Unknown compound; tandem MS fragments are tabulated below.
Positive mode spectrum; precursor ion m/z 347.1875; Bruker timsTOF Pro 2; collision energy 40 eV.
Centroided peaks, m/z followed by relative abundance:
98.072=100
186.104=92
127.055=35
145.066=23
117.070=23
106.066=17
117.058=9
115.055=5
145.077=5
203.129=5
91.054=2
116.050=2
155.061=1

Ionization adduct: [M+H]+
Identify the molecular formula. C21H22N4O
Any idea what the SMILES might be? Cc1nnc(C(NC(=O)C2CC2c2ccccc2)c2ccccc2)n1C
